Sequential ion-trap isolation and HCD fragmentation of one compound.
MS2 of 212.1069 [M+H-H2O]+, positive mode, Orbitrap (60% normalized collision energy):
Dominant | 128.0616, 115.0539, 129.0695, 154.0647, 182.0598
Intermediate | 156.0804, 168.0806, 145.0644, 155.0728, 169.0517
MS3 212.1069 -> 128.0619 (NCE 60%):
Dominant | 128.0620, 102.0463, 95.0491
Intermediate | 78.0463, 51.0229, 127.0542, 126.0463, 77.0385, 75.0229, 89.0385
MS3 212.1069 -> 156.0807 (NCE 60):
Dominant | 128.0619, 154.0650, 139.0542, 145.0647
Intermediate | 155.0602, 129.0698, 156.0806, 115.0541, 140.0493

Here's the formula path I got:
C14H14NO+ -(C3H4O)-> C11H10N+
{"formula": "C14H15NO2", "smiles": "CCn1cc(-c2ccccc2)c(C(=O)O)c1C"}
